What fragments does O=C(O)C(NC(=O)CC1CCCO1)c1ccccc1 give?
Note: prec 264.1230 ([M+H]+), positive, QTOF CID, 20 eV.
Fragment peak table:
30-100%: 152.0713 [C8H10NO2+] / 106.0657 [C7H8N+] / 135.0447 [C8H7O2+] / 218.1182 [C13H16NO2+] / 71.0501 [C4H7O+]
5-30%: 264.1241 [C14H18NO4+] / 130.0871 [C6H12NO2+] / 107.0499 [C7H7O+]
0-5%: 113.0605 [C6H9O2+] / 85.0661 [C5H9O+] / 79.0547 [C6H7+]
